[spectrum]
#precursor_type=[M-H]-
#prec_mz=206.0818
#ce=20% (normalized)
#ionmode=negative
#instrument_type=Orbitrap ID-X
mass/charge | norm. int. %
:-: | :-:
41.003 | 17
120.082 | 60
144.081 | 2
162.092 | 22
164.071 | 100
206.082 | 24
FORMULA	C11H13NO3
SMILES	CC(=O)Nc1c(C)cc(C)cc1C(=O)O
NAME	2-acetamido-3,5-dimethylbenzoic acid
